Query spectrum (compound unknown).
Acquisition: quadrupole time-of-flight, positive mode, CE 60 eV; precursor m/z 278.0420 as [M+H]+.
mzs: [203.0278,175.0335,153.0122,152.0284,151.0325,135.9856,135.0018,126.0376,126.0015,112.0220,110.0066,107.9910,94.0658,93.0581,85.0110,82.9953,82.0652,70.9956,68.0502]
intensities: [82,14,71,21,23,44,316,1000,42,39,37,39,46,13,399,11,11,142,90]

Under [M+H]+, neutral M equals 278.0420 - 1.0073 = 277.0347 Da.
Elemental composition C12H11N3OS2 (+1.3 ppm, RDBE 9), picked from 46 formulas within 10 ppm.
Breaking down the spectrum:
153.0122 C6H5N2OS+, loss of C6H7NS
135.9856 C6H2NOS+, loss of C6H10N2S
135.0018 C6H3N2S+, loss of C6H9NOS
126.0376 C6H8NS+, loss of C6H4N2OS
112.0220 C5H6NS+, loss of C7H6N2OS
110.0066 C5H4NS+, loss of C7H8N2OS
107.9910 C5H2NS+, loss of C7H10N2OS
Substructure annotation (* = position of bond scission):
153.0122 *n1cnc2sccc2c1=O
126.0376 *Cc1sc(C)nc1C
112.0220 *c1sc(C)nc1C
110.0066 *c1sc(C)nc1C
Output: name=3-[(2,4-dimethyl-1,3-thiazol-5-yl)methyl]-3H,4H-thieno[2,3-d]pyrimidin-4-one; formula=C12H11N3OS2; smiles=Cc1nc(C)c(Cn2cnc3sccc3c2=O)s1
